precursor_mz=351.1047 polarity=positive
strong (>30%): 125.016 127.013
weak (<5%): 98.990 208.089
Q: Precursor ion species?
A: [M+H]+
Q: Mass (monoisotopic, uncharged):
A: 350.0968
Q: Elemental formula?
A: C16H19ClN4OS
Q: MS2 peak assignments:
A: 208.089 C12H15ClN+, 125.016 C7H6Cl+
Q: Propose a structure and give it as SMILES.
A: Cc1nnsc1C(=O)NC1CCN(Cc2ccc(Cl)cc2)CC1
Q: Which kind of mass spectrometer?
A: Bruker timsTOF Pro 2
Q: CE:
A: 40 eV
Q: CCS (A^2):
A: 184.2
